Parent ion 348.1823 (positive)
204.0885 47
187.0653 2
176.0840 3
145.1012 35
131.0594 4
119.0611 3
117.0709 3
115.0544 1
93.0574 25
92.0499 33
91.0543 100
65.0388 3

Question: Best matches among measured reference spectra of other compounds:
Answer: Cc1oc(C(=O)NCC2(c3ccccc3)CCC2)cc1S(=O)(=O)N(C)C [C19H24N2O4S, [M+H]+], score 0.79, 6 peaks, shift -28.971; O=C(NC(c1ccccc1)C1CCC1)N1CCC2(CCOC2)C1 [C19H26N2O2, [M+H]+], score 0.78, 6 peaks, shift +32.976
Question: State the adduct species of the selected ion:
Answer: [M+H]+
Question: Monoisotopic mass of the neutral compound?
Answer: 347.1746
Question: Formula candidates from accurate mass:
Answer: C12H23ClFN9 (+0.4 ppm), C20H21N5O (+1.2 ppm), C16H26FNO6 (+1.8 ppm), C17H27F2NO2S (+5.7 ppm), C14H26ClN5O3 (+7.5 ppm); 40 CHNOPSFCl formulas within 10 ppm
Question: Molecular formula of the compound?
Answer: C20H21N5O
Question: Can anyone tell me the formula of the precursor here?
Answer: C20H22N5O+
Question: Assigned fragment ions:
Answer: 204.0885 C9H10N5O+; 145.1012 C11H13+; 91.0543 C7H7+
Question: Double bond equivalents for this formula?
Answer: 13
Question: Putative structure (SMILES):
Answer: O=C(NC(c1ccccc1)C1CCC1)c1cn(Cc2cccnc2)nn1
Question: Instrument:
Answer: Bruker timsTOF Pro 2
Question: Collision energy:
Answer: stepped 20/40/60 eV
Question: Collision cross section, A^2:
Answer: 183.5
